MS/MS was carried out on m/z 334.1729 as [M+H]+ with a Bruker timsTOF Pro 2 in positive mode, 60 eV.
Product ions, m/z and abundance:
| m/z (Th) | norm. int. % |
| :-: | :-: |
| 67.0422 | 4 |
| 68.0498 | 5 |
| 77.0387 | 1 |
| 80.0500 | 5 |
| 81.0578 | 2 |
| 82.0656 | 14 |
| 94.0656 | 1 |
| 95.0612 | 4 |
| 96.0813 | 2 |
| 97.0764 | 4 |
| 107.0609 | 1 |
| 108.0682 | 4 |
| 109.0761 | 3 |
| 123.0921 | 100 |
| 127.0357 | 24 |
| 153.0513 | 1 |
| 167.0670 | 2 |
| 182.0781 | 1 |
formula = C18H21F2N3O
smiles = Cc1n[nH]c(C)c1C(C)C(=O)N1CCC(c2c(F)cccc2F)C1
